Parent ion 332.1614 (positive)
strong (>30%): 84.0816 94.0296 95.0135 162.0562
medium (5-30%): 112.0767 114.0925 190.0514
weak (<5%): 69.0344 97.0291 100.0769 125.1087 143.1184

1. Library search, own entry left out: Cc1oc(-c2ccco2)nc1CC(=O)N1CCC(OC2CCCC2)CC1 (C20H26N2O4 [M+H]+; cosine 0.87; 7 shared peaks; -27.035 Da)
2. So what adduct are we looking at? [M+H]+
3. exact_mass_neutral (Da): 331.1532
4. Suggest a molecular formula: C17H21N3O4
5. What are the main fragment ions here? 162.0562 C9H8NO2+, 114.0925 C6H12NO+, 112.0767 C6H10NO+, 94.0296 C5H4NO+, 84.0816 C5H10N+
6. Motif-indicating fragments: 84.0816 = tetrahydropyridinium (piperidine type)
7. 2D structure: CNC(=O)C1CCCN(C(=O)Cc2nc(-c3ccco3)oc2C)C1
8. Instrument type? Bruker timsTOF Pro 2
9. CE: 60 eV
10. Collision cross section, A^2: 174.8
